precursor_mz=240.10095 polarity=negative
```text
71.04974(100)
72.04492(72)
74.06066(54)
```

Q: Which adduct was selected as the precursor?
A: [M+Cl]-
Q: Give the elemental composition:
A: C9H19NO4
Q: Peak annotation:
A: 74.06066 C3H8NO-, 72.04492 C3H6NO-, 71.04974 C4H7O-
Q: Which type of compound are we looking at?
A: Fatty Acyls / Fatty amides
Q: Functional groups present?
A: amide; alcohol
Q: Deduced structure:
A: CC(C)(CO)C(O)C(=O)NCCCO
Q: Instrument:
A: Orbitrap ID-X
Q: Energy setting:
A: 60% (normalized)
